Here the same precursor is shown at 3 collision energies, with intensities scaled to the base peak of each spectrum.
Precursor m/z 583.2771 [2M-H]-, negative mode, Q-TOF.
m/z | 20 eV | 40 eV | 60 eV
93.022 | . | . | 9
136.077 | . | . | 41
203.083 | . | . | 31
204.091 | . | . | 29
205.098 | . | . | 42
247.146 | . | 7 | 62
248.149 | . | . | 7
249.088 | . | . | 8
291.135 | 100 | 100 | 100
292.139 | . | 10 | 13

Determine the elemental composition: C15H20N2O4
Translate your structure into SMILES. CC(C)Oc1cncc(C(=O)N2CCC(C(=O)O)CC2)c1
